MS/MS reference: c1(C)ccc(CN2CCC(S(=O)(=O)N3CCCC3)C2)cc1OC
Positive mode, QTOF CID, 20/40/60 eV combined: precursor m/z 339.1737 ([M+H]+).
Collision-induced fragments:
idx	Peak m/z	Abund	ion
1	77.0395	0.07	C6H5+
2	79.0552	0.04	C6H7+
3	91.0548	0.06	C7H7+
4	103.0548	0.06	C8H7+
5	105.0705	0.09	C8H9+
6	120.0575	0.09	C8H8O+
7	135.0811	1.00	C9H11O+
8	339.1746	0.20	C17H27N2O3S+
